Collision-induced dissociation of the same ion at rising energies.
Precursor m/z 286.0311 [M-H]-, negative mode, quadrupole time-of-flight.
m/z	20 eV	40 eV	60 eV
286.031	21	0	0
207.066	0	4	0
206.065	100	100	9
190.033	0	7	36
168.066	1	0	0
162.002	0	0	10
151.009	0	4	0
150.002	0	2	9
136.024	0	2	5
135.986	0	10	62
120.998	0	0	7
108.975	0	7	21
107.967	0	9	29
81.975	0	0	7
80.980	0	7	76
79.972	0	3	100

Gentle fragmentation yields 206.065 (C11H12NOS-) as the main ion, while stronger fragmentation makes 79.972 (C4S-) the main ion.
Q: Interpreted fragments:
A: 206.065 C11H12NOS-, 190.033 C10H8NOS-, 135.986 C6H2NOS-, 108.975 C5HOS-, 80.980 C4HS-, 79.972 C4S-
Q: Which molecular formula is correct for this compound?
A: C12H14ClNO3S
Q: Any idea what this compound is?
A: 1-(5-chlorothiophene-2-carbonyl)-3-methylpiperidine-2-carboxylic acid
Q: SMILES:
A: CC1CCCN(C(=O)c2ccc(Cl)s2)C1C(=O)O
